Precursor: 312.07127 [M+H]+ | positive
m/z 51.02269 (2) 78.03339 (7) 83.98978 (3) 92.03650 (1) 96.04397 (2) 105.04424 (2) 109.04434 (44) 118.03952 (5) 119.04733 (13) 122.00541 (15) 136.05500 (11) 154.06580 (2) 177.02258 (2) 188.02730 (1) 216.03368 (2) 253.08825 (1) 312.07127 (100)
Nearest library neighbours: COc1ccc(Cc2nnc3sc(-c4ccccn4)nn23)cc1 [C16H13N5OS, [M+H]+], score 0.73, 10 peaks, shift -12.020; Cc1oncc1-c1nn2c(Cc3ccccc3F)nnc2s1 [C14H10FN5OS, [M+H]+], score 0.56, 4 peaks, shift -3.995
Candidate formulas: C15H10FN5S (-0.3 ppm), C14H12ClF2N3O (+1.0 ppm), C8H13F4NO7 (+3.8 ppm), C12H11F2N5OS (-4.0 ppm); 28 CHNOPSFCl formulas within 5 ppm
MolecularFormula: C15H10FN5S
Double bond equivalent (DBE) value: 13
Please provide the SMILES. Fc1ccccc1Cc1nnc2sc(-c3cccnc3)nn12
Instrument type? Orbitrap ID-X
Collision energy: merged NCE 20/45/60
